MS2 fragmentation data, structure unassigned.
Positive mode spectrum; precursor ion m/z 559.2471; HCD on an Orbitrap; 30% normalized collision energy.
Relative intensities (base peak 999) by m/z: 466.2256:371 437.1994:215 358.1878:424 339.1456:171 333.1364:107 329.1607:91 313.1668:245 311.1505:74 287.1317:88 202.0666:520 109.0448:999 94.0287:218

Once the [M+H]+ adduct is accounted for, M = 559.2471 - 1.0073 = 558.2398 Da.
232 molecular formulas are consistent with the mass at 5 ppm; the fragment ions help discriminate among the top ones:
C27H40F2N2O4S2 +0.1 ppm, 100%
C25H34F4N6O2S -0.3 ppm, 100%
C24H37Cl2FN8O2 -0.4 ppm, 100%
C27H32F2N6O5 -0.7 ppm, 100%
C30H31FN6O4 +1.3 ppm, 100%
No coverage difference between C30H31FN6O4 and C27H32F2N6O5 was observed; formula = C30H31FN6O4 (+1.3 ppm, RDBE 18).
The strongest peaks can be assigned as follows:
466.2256 C25H29FN5O3+, loss of C5H3NO
437.1994 C24H26FN4O3+, loss of C6H6N2O
358.1878 C18H24N5O3+, loss of C12H8FNO
109.0448 C7H6F+, loss of C23H26N6O4; fluorobenzyl
94.0287 C5H4NO+, loss of C25H28FN5O3
Fragment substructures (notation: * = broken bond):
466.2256 *N1Cc2c(C(=O)Nc3cc(C)c(OC)c(C)c3)nn(Cc3ccc(F)cc3)c2C(C)(C(N)=O)C1
358.1878 *N1Cc2c(C(=O)Nc3cc(C)c(OC)c(C)c3)nn(*)c2C(C)(C(N)=O)C1
109.0448 *Cc1ccc(F)cc1
94.0287 *C(=O)c1ccc[nH]1
Identified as COc1c(C)cc(NC(=O)c2nn(Cc3ccc(F)cc3)c3c2CN(C(=O)c2ccc[nH]2)CC3(C)C(N)=O)cc1C (molecular formula C30H31FN6O4).
